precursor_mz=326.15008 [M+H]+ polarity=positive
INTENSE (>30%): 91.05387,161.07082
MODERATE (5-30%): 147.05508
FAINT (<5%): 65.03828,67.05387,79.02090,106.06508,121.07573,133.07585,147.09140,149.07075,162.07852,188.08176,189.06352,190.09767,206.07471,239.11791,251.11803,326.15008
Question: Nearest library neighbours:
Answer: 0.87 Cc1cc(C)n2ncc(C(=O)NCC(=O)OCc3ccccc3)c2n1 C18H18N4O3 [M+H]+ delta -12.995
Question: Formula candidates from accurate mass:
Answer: C18H19N3O3 (+0.5 ppm), C16H21F2N3S (+1.2 ppm), C11H25ClN5O2P (-2.0 ppm), C15H20FN3O4 (-3.0 ppm); 19 CHNOPSFCl formulas within 5 ppm
Question: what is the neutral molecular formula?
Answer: C18H19N3O3
Question: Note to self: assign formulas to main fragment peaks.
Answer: 161.07082 C9H9N2O+, 147.05508 C8H7N2O+, 91.05387 C7H7+
Question: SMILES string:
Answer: Cn1nccc1-c1ccc(CNC(=O)COCc2ccccc2)o1
Question: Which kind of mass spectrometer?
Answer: Orbitrap ID-X
Question: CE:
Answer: NCE 45%
